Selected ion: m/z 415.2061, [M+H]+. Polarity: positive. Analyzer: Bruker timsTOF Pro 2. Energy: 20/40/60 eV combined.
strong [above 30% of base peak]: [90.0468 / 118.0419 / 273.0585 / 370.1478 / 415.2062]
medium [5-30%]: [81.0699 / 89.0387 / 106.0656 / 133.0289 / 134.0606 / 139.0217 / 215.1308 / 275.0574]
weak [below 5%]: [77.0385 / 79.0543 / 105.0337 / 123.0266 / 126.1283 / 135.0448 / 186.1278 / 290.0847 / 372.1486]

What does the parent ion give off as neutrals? C2H7N (dimethylamine or ethylamine) to 370.1478
Determine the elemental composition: C23H30N2O3S
Identity: N-{[1-(dimethylamino)cyclopentyl]methyl}-4-[(4-methylbenzenesulfonyl)methyl]benzamide
Elucidated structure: Cc1ccc(S(=O)(=O)Cc2ccc(C(=O)NCC3(N(C)C)CCCC3)cc2)cc1
